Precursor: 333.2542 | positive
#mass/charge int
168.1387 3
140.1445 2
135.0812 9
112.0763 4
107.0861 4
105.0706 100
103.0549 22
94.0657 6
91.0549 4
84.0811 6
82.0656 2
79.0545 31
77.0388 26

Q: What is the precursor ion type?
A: [M+H]+
Q: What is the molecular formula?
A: C20H32N2O2
Q: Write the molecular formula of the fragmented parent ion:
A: C20H33N2O2+
Q: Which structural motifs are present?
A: amide, methoxy, tertiary amine, benzene ring, piperidine
Q: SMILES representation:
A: COc1ccc(C)cc1CN(C)C(=O)C1CCN(CC(C)C)CC1
Q: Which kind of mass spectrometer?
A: Bruker timsTOF Pro 2
Q: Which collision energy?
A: 60 eV
Q: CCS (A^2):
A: 184.6
